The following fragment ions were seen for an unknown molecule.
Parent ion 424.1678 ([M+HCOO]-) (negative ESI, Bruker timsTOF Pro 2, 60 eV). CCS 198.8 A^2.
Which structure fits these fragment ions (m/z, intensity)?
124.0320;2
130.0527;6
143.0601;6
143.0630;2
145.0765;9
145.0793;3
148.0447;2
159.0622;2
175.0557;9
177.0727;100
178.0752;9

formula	C22H22FN3O2
smiles	Cn1c(CCNC(=O)C2CC23CCOc2ccc(F)cc23)nc2ccccc21
